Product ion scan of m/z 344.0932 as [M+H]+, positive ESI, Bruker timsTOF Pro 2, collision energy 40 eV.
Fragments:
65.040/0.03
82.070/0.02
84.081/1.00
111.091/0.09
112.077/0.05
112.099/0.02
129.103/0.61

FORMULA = C15H19Cl2N3O2
SMILES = CC1CCNC(=O)C1NC(=O)NCCc1cc(Cl)cc(Cl)c1
